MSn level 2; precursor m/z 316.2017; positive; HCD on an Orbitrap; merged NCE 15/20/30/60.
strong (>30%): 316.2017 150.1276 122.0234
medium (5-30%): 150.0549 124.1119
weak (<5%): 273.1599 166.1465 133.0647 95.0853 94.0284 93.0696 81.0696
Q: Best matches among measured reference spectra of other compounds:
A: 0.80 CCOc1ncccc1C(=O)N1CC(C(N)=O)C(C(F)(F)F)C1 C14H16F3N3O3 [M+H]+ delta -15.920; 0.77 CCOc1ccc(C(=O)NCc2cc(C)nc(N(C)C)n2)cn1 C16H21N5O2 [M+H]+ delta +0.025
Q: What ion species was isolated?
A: [M+H]+
Q: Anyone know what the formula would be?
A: C18H25N3O2
Q: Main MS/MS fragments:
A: 150.1276 C10H16N+, 150.0549 C8H8NO2+, 124.1119 C8H14N+, 122.0234 C6H4NO2+, 95.0853 C7H11+, 81.0696 C6H9+
Q: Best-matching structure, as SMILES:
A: CCOc1ccc(C(=O)N2CC(N3CC4CCCC4C3)C2)cn1
